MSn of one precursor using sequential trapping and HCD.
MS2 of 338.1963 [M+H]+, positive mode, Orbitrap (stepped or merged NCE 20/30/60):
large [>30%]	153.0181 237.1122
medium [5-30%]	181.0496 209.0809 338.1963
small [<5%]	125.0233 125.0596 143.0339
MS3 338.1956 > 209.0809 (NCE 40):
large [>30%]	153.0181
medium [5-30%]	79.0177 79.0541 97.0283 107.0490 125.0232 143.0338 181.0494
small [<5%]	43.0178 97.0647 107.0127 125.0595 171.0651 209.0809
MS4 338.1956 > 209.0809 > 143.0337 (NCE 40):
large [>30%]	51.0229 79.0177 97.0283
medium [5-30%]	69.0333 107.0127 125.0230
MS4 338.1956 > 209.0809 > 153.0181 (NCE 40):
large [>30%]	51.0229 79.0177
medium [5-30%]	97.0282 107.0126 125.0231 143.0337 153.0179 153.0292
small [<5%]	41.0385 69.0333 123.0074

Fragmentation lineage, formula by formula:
C18H28NO5+ -(C7H15NO)-> C11H13O4+ -(C4H8)-> C7H5O4+
Question: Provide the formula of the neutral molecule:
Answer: C18H27NO5
Question: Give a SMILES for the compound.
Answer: CCOc1cc(C(=O)NCC2CCCO2)cc(OCC)c1OCC
